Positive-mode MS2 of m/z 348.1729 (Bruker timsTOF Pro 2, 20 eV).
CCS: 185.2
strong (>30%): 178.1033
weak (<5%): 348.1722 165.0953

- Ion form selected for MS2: [M+H]+
- What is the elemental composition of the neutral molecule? C18H22FN3O3
- Best-matching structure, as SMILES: COC1(c2nnc(CN3CCCc4ccc(F)c(C)c43)o2)CCOC1
